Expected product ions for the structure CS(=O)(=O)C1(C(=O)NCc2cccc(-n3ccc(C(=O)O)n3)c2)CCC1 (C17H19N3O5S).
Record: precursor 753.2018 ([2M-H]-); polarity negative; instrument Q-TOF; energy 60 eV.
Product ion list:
252.115:63[C15H14N3O-] 198.067:999[C11H8N3O-] 133.033:138[C5H9O2S-] 78.985:34[CH3O2S-]
CCS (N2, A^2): 266.2
